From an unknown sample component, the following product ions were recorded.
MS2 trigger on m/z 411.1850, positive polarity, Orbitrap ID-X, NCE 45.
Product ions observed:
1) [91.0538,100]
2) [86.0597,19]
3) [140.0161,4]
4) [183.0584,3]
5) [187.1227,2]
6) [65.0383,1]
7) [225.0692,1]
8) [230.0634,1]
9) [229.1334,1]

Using [M+H]+, the arithmetic 411.1850 - 1.0073 gives 410.1777 Da for M.
With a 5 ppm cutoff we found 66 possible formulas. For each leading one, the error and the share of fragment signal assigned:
C22H26N4O2S +0.2 ppm, 100%
C12H24F2N10O2S +1.2 ppm, 100%
C19H27FN4O3S -2.6 ppm, 100%
Candidate C22H26N4O2S preferred (+0.2 ppm, RDBE 12); candidates such as C12H24F2N10O2S achieve the same coverage only with more heteroatom kinds.
Peak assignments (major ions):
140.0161 C6H6NOS+, loss of C16H21N3O
91.0538 C7H7+, loss of C15H20N4O2S; benzyl/tropylium
86.0597 C4H8NO+, loss of C18H19N3OS
Fragment-to-structure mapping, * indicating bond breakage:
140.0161 *C(=O)CCc1cncs1
91.0538 *Cc1ccccc1
86.0597 *C1COCCN1*
Spectrum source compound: Cc1nn(Cc2ccccc2)c(C)c1C1COCCN1C(=O)CCc1cncs1, C22H26N4O2S.
Similar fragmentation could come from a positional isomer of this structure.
